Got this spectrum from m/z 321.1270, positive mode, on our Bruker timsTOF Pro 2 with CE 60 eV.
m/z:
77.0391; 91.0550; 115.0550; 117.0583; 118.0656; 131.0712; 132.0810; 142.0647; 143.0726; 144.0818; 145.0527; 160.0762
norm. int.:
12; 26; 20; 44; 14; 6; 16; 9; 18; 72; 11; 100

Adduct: [M+H]+
Candidate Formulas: C16H20N2O3S (+0.8 ppm), C17H21O4P (+6.2 ppm), C12H22ClN4O2P (+8.9 ppm); 55 CHNOPSFCl formulas within 10 ppm
Formula: C16H20N2O3S
Groups: sulfonamide, benzene ring, indole, morpholine
Smiles: Cc1c(S(=O)(=O)N2CCOCC23CC3)c2ccccc2n1C
